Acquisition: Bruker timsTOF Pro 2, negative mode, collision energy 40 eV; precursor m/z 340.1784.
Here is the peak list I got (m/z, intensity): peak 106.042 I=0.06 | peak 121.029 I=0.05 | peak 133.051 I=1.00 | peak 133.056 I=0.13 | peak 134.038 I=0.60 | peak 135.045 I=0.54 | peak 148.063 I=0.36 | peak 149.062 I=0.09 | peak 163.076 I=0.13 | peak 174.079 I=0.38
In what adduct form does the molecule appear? [M-H]-
Formula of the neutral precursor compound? C18H23N5O2
What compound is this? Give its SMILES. CCOc1cc(CCCNc2ccc3nnc(C)n3n2)ccc1OC
